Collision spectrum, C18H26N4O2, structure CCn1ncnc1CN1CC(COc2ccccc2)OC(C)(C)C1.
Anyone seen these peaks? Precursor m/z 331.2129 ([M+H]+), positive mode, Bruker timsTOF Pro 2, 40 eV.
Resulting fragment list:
peak|m/z|I|Ion
1|84.0814|0.07|C5H10N+
2|85.0889|0.05|C5H11N+
3|86.0966|0.03|C5H12N+
4|98.0613|0.33|C5H8NO+
5|98.0971|0.31|C6H12N+
6|105.0704|0.03|C8H9+
7|107.0501|0.04|C7H7O+
8|110.0722|0.04|C5H8N3+
9|113.1204|0.06|C7H15N+
10|114.0919|0.05|C6H12NO+
11|131.0500|0.02|C9H7O+
12|133.0657|0.05|C9H9O+
13|140.1078|0.11|C8H14NO+
14|141.1153|0.09|C6H13N4+
15|149.0607|0.02|C9H9O2+
16|219.1268|0.02|
17|234.1497|1.00|C14H20NO2+
Ion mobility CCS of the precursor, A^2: 183.0
